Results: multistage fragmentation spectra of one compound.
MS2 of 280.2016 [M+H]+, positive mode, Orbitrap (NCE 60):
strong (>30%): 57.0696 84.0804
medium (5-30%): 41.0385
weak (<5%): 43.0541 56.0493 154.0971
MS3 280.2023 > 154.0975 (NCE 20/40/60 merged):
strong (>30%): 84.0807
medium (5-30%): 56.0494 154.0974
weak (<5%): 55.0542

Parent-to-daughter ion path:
C15H26N3O2+ -(C8H14O)-> C7H12N3O+
formula: C15H25N3O2
smiles: CCCC(C(=O)N1CCCCC1c1ncon1)C(C)C
